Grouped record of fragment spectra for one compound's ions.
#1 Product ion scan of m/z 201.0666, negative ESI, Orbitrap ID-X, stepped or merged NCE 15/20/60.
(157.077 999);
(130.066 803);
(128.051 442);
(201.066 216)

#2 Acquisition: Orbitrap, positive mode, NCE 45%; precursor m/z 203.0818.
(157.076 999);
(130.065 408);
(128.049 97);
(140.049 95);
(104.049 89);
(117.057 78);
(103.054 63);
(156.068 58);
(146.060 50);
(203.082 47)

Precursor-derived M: 202.0739 from 201.0666 as [M-H]-; 202.0745 from 203.0818 as [M+H]+.
{"formula": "C11H10N2O2", "fragments": "from the [M-H]- precursor, 157.077 C10H9N2-, 128.051 C9H6N-", "smiles": "O=C(O)Cc1cnn(-c2ccccc2)c1"}
